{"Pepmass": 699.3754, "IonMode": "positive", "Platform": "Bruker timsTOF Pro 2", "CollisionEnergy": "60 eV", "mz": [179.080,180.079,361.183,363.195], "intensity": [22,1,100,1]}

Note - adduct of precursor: [2M+Na]+
Composition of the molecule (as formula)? C14H25F3N4O2
Which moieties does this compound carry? amide; tertiary amine; urea; piperazine; trifluoromethyl
Annotated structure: CC1CN(C(=O)NCC(=O)NC(C)(C)C)CCN1CC(F)(F)F
